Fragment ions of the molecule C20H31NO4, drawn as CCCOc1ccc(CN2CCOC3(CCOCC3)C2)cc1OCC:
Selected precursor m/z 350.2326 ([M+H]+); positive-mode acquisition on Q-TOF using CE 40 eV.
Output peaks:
(123.0448; 100);
(151.0762; 92);
(193.1233; 8)
Collision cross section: 193.6
